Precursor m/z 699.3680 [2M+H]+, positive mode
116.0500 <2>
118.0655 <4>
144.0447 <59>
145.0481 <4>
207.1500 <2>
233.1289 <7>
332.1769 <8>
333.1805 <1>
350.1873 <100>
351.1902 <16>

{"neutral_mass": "349.1790", "formula": "C21H23N3O2", "fragments": "350.1873 C21H24N3O2+; 332.1769 C21H22N3O+; 233.1289 C13H17N2O2+; 144.0447 C9H6NO+; 118.0655 C8H8N+", "smiles": "Cc1ccc(NC(=O)c2cccc3cc[nH]c23)cc1NC(=O)C(C)(C)C", "instrument": "Bruker timsTOF Pro 2", "collision_energy": "stepped 20/40/60 eV", "ccs": "251.2"}
